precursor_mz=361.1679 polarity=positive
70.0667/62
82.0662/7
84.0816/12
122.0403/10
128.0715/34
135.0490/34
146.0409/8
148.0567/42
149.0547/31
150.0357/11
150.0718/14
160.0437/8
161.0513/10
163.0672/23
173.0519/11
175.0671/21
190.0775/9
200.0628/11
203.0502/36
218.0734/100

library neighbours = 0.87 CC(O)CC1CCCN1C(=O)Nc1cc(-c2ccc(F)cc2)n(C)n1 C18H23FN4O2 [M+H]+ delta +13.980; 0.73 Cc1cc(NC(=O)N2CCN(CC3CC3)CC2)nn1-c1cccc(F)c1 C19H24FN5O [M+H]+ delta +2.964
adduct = [M+H]+
neutral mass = 360.1598
formula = C18H21FN4O3
fragments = 218.0734 C11H9FN3O+, 175.0671 C10H8FN2+, 163.0672 C9H8FN2+, 128.0715 C6H10NO2+, 70.0667 C4H8N+
rdbe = 10
smiles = COC(=O)CC1CCCN1C(=O)Nc1cc(-c2ccc(F)cc2)n(C)n1
instrument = Bruker timsTOF Pro 2
collision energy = 60 eV
ccs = 186.4
